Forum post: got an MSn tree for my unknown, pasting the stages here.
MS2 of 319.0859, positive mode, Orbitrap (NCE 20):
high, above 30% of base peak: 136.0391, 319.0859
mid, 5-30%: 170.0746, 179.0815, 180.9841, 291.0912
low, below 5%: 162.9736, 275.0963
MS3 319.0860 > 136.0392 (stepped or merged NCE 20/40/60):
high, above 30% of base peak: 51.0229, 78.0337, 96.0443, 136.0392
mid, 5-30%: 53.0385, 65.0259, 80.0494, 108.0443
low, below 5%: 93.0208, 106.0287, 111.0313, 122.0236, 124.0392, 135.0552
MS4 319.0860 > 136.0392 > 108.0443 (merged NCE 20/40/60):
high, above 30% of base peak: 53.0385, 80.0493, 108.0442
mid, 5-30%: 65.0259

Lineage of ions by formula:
C14H15N4O3S+ -(C7H9N3OS)-> C7H6NO2+ -(CO)-> C6H6NO+
- Adduct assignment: [M+H]+
- Molecular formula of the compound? C14H14N4O3S
- Putative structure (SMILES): COc1ncccc1C(=O)N1CCN(c2nccs2)C(=O)C1
